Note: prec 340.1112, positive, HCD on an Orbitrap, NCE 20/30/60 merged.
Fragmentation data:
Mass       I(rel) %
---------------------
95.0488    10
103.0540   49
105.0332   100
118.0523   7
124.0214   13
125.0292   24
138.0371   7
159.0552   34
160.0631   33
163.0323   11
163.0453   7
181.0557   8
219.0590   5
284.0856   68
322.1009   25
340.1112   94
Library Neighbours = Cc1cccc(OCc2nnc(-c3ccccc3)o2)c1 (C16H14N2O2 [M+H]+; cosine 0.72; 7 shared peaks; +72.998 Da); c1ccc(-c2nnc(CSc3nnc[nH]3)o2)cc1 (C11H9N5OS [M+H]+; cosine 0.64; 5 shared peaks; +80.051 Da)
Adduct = [M+H]+
Formula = C18H17N3O2S
Fragments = 284.0856 C15H14N3OS+, 159.0552 C9H7N2O+, 105.0332 C7H5O+
Smiles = CCC(=O)Nc1ccc(SCc2nnc(-c3ccccc3)o2)cc1
Name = N-(4-{[(5-PHENYL-1,3,4-OXADIAZOL-2-YL)METHYL]SULFANYL}PHENYL)PROPANAMIDE
